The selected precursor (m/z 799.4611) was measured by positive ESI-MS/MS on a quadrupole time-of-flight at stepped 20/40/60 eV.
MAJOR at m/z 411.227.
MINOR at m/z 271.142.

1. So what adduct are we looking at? [2M+Na]+
2. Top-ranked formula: C22H32N2O4
3. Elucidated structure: CCOc1ccc(C(=O)N2CCC(NC(=O)CC3(O)CCCCC3)CC2)cc1
4. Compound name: N-[1-(4-ethoxybenzoyl)piperidin-4-yl]-2-(1-hydroxycyclohexyl)acetamide
